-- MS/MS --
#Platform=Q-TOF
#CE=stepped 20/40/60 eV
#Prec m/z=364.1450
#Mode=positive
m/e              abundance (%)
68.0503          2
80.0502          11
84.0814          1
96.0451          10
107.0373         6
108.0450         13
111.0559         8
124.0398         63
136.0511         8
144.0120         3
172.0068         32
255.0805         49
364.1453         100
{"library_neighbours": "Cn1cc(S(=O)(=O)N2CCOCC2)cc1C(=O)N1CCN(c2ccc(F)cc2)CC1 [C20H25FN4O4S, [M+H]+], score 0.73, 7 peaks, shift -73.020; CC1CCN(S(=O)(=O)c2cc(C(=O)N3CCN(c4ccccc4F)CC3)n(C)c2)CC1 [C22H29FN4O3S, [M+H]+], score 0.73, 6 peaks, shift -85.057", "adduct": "[M+H]+", "neutral_mass": "363.1365", "candidate_formulas": "C18H22ClF4N (+0.1 ppm), C22H22NO2P (-3.0 ppm), C16H21N5O3S (+3.3 ppm), C11H28Cl2N5O2P (+5.4 ppm); 84 CHNOPSFCl formulas within 10 ppm", "formula": "C16H21N5O3S", "fragments": "255.0805 C11H15N2O3S+; 172.0068 C6H6NO3S+; 108.0450 C6H6NO+", "groups": "amide, sulfonamide, piperidine", "smiles": "Cc1nnccc1NC(=O)c1cc(S(=O)(=O)N2CCCCC2)cn1C", "name": "1-methyl-N-(3-methylpyridazin-4-yl)-4-(piperidine-1-sulfonyl)-1H-pyrrole-2-carboxamide"}
